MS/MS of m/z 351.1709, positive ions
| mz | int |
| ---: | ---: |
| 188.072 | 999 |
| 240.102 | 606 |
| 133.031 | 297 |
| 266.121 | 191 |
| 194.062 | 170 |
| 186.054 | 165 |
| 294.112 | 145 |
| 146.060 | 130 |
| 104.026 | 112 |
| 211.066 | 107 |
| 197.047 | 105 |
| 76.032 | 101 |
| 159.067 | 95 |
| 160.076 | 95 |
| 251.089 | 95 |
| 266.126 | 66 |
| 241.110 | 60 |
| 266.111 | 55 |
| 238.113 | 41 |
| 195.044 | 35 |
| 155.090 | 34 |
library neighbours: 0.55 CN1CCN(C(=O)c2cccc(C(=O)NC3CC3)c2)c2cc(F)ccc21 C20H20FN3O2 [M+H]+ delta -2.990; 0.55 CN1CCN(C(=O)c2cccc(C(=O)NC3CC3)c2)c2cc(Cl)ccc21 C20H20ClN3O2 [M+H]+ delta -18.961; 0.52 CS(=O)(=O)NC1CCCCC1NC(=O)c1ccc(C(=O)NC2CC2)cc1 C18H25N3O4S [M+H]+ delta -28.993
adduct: [M+H]+
formula: C21H22N2O3
smiles: CC1(C)CN(C(=O)c2cccc(C(=O)NC3CC3)c2)c2ccccc2O1
instrument: Bruker timsTOF Pro 2
collision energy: 40 eV
ccs: 189.2
